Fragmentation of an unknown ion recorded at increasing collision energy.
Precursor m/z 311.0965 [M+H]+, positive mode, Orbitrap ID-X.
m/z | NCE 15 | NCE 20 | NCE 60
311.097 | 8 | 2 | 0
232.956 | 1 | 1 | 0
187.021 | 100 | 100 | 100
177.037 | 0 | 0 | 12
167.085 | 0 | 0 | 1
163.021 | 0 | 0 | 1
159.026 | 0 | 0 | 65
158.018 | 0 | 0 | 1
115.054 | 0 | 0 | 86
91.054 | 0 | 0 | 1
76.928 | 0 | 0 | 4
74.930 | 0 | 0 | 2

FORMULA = C16H14N4OS
SMILES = O=C(c1ccc(-c2cccs2)cc1)N1CC(n2ccnn2)C1
